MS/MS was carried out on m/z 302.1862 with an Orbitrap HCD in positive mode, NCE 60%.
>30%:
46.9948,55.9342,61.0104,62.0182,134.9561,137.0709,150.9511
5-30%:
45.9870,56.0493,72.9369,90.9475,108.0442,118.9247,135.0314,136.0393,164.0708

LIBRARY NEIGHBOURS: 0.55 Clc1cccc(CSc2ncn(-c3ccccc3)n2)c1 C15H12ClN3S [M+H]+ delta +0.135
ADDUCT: [M+H]+
NEUTRAL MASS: 301.1790
CANDIDATE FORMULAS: C17H23N3O2 (-0.3 ppm), C14H27ClF3N (+1.7 ppm), C12H23F4N3O (+4.0 ppm); 10 CHNOPSFCl formulas within 5 ppm
FORMULA: C17H23N3O2
GROUPS: amide; benzene ring; pyrazole
SMILES: CCOc1ccc(N(CC)C(=O)c2c(C)nn(C)c2C)cc1
